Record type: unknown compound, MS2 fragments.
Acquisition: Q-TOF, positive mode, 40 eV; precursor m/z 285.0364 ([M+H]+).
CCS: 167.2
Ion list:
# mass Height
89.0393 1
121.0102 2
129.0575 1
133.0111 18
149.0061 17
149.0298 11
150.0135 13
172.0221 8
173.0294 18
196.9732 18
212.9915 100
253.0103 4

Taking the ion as [M+H]+, the neutral mass is 285.0364 - 1.0073 = 284.0291 Da.
Within 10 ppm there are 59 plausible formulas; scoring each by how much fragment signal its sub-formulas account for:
C9H6F2N6OS -0.2 ppm, 100%
C11H12N2O3S2 +0.7 ppm, 100%
C8H8ClF3N4O2 +1.2 ppm, 100%
C7H8F3N4O3P +1.8 ppm, 100%
Candidate C11H12N2O3S2 preferred (+0.7 ppm, RDBE 7); candidates such as C9H6F2N6OS achieve the same coverage only with more heteroatom kinds.
Assigned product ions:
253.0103 C10H9N2O2S2+, loss of methanol (CH4O)
172.0221 C10H6NS+, loss of CH7NO3S
Possible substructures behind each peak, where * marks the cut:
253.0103 *Cc1nc(-c2ccc(S(N)(=O)=O)cc2)cs1
172.0221 *Cc1nc(-c2ccc(*)cc2)cs1
Taken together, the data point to 4-[2-(methoxymethyl)-1,3-thiazol-4-yl]benzene-1-sulfonamide (C11H12N2O3S2; COCc1nc(-c2ccc(S(N)(=O)=O)cc2)cs1).
